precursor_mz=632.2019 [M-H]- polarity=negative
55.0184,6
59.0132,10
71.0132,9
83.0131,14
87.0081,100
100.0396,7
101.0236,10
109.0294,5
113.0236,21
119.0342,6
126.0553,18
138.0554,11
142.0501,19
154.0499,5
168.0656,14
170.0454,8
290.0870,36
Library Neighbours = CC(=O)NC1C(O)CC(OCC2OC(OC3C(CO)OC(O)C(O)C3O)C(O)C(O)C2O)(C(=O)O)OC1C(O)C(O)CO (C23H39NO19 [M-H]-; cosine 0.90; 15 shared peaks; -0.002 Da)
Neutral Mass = 633.2116
Candidate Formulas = C23H38F2N3O13P (-2.9 ppm), C29H45ClNO6PS2 (-3.6 ppm), C23H39NO19 (-3.9 ppm); 404 CHNOPSFCl formulas within 5 ppm
Formula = C23H39NO19
Class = Lipids and lipid-like molecules / Fatty Acyls
Groups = carboxylic acid; amide; aldehyde; alcohol
Smiles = CC(=O)NC1C(O)CC(OC2C(O)C(CO)OC(OC(C(O)CO)C(O)C(O)C=O)C2O)(C(=O)O)OC1C(O)C(O)CO
Name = 3'-Sialyllactose
Instrument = Orbitrap ID-X
Collision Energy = NCE 45
